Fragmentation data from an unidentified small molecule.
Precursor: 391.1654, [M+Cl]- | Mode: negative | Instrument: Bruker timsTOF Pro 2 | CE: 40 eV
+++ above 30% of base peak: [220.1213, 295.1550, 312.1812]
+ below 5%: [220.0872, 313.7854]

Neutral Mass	356.1961
Precursor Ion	C18H24ClN6O2-
Fragments	312.1812 C17H22N5O-, 295.1550 C17H19N4O-, 220.1213 C10H14N5O-
Formula	C18H24N6O2
Rdbe	10
Groups	amide, urea, benzene ring
Smiles	CCc1nc2n(n1)CCCC2NC(=O)C(Cc1ccccc1)NC(N)=O
